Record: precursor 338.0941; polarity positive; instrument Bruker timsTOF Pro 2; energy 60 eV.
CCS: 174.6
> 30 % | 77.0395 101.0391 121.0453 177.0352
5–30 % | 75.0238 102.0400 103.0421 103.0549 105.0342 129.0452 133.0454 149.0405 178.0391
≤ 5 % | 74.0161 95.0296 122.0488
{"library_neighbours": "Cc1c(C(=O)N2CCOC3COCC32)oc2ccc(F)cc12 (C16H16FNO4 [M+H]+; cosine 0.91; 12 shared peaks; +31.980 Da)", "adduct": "[M+H]+", "formula": "C18H12FN3O3", "fragments": "177.0352 C10H6FO2+; 149.0405 C9H6FO+; 133.0454 C9H6F+; 129.0452 C8H5N2+; 121.0453 C8H6F+; 101.0391 C8H5+", "groups": "amide; benzene ring; furan; aryl fluoride", "smiles": "Cc1c(C(=O)Nc2nonc2-c2ccccc2)oc2ccc(F)cc12"}
